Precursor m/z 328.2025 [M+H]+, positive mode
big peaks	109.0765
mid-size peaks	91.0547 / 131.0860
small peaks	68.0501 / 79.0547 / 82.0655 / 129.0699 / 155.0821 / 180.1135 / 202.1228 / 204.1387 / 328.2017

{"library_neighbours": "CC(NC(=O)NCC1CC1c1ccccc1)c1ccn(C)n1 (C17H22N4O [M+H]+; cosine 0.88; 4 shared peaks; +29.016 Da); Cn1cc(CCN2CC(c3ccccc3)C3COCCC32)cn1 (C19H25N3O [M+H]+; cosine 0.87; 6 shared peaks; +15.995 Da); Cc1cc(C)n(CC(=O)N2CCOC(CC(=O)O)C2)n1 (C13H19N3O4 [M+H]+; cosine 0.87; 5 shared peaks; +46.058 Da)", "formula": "C19H25N3O2", "fragments": "204.1387 C13H18NO+, 202.1228 C13H16NO+, 131.0860 C10H11+, 109.0765 C6H9N2+, 91.0547 C7H7+, 79.0547 C6H7+", "smiles": "C1COC(CCc2ccccc2)CN1C(=O)Cn1nc(C)cc1C", "name": "2-(3,5-dimethyl-1H-pyrazol-1-yl)-1-[2-(2-phenylethyl)morpholin-4-yl]ethan-1-one", "instrument": "Bruker timsTOF Pro 2", "collision_energy": "40 eV", "ccs": "178.8"}
